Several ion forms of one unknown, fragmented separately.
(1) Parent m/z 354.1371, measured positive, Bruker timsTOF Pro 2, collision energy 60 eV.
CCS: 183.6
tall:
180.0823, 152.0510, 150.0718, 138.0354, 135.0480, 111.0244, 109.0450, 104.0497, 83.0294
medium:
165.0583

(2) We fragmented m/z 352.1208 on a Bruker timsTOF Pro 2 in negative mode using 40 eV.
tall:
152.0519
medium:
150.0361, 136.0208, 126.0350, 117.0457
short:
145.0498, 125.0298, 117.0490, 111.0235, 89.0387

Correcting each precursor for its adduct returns 353.1298 from 354.1371 as [M+H]+, 353.1281 from 352.1208 as [M-H]-.
FORMULA	C18H16FN5O2
FRAGMENTS	from the [M-H]- precursor, 152.0519 C8H7FNO-, 150.0361 C8H5FNO-, 136.0208 C7H3FNO-, 126.0350 C9H4N-, 89.0387 C7H5-
SMILES	CC(C(=O)N1CCOc2cc(F)ccc21)n1nnc(-c2ccccc2)n1
